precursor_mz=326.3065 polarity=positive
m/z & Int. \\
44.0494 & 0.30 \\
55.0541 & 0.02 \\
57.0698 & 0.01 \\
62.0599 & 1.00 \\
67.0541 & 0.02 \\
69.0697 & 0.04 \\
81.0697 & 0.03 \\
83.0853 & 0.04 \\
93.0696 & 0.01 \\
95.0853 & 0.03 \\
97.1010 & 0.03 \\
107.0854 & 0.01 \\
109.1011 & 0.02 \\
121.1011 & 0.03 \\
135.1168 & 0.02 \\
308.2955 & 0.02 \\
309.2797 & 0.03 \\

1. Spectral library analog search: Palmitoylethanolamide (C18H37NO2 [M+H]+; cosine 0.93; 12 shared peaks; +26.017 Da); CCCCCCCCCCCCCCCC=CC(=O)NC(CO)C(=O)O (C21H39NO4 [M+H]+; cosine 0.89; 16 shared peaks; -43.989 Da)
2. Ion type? [M+H]+
3. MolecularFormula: C20H39NO2
4. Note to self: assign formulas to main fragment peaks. 69.0697 C5H9+; 62.0599 C2H8NO+; 44.0494 C2H6N+
5. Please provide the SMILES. CCCCCCCCC=CCCCCCCCC(=O)NCCO
6. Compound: n-oleoylethanolamine
7. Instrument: Orbitrap ID-X
8. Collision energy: 30% (normalized)
